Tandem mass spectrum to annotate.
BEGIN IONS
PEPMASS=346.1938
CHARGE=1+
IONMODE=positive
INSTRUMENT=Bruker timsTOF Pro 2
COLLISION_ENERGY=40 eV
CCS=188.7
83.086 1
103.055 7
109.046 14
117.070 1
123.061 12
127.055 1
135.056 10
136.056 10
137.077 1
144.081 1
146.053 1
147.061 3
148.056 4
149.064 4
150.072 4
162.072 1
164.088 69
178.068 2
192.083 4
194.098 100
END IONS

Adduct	[M+H]+
Formula	C19H24FN3O2
Name	4-[(5-cyclohexyl-1,2,4-oxadiazol-3-yl)methyl]-2-(2-fluorophenyl)morpholine
Smiles	Fc1ccccc1C1CN(Cc2noc(C3CCCCC3)n2)CCO1
